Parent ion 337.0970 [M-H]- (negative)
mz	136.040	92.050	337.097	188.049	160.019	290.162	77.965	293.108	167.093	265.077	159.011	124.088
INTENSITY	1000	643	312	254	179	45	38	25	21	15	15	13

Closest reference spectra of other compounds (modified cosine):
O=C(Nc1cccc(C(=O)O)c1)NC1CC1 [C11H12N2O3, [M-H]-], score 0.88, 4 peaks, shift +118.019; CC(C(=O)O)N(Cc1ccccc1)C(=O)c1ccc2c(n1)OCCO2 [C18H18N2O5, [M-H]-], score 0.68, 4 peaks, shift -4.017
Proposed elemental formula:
C14H18N4O4S
Name:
6-[2-(1-ethyl-2-methyl-1H-imidazole-4-sulfonamido)ethyl]pyridine-2-carboxylic acid
Putative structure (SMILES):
CCn1cc(S(=O)(=O)NCCc2cccc(C(=O)O)n2)nc1C
MS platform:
Bruker timsTOF Pro 2
CE:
20/40/60 eV combined
Collision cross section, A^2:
188.7
